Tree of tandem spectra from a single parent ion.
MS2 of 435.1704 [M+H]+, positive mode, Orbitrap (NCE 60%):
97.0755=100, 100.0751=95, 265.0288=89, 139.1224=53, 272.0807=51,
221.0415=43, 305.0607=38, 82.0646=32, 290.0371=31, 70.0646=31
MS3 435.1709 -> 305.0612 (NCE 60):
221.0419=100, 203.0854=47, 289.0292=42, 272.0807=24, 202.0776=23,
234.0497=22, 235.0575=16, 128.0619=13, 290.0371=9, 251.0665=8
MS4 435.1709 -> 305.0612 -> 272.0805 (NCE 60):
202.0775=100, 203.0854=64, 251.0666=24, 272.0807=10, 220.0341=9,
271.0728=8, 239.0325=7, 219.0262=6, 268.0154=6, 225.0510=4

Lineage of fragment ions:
C23H26F3N2OS+ -(C6H14N2O)-> C17H12F3S+ -(HS)-> C17H11F3+
formula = C23H25F3N2OS
smiles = OCCN1CCN(CCC=C2c3ccccc3Sc3ccc(C(F)(F)F)cc32)CC1
name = Flupenthixol
